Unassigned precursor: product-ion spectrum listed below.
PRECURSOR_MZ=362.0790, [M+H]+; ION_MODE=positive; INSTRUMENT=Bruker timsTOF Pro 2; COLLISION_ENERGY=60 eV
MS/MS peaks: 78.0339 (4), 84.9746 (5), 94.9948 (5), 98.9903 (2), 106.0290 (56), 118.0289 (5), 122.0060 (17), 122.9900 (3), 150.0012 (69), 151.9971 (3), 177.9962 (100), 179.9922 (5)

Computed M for [M+H]+: 362.0790 - 1.0073 = 361.0717
Taking C14H14F3N3O3S from the 122 candidates at 10 ppm (+2.6 ppm error, RDBE 8).
Peak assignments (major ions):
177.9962 C8H4NO2S+, loss of C6H11F3N2O
150.0012 C7H4NOS+, loss of C7H11F3N2O2
122.0060 C6H4NS+, loss of C8H11F3N2O3
Fragment-to-structure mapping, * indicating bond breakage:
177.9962 *C(=O)c1csc(-c2ccoc2)n1
150.0012 *c1csc(-c2ccoc2)n1
Verdict: CN(C)C(=O)CN(CC(F)(F)F)C(=O)c1csc(-c2ccoc2)n1 (formula C14H14F3N3O3S).
